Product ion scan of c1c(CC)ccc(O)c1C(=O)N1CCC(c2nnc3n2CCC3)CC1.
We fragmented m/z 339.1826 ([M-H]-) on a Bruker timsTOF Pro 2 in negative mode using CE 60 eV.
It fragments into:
# STRONG (above 30% of base peak)
106.043 [C5H4N3-] / 121.065 [C8H9O-]
# MEDIUM (5-30%)
119.051 [C8H7O-] / 120.057 [C6H6N3-] / 136.089 [C7H10N3-] / 145.050 / 146.060 [C9H8NO-] / 147.083 / 149.063 [C9H9O2-] / 165.116 [C8H13N4-] / 183.008 / 188.070 / 190.084 / 191.130 [C10H15N4-] / 257.131
